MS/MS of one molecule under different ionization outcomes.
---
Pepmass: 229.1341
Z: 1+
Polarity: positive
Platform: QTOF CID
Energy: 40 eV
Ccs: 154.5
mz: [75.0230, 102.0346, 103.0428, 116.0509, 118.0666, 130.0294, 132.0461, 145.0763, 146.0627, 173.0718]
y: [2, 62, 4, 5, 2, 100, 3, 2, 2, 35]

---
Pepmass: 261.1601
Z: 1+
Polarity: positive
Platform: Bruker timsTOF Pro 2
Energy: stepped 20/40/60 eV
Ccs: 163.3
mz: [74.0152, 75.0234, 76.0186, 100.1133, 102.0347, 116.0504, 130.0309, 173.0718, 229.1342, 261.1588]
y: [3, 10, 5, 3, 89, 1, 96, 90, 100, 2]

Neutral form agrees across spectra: 260.1530 from 229.1341 as [M+H-CH3OH]+; 260.1528 from 261.1601 as [M+H]+.
- Candidate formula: C15H20N2O2
- Interpreted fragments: from the [M+H-CH3OH]+ precursor, 173.0718 C10H9N2O+; 132.0461 C8H6NO+; 130.0294 C8H4NO+; 103.0428 C7H5N+; 102.0346 C7H4N+
- Structure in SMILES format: COCCN(CC(C)C)C(=O)c1cccc(C#N)c1
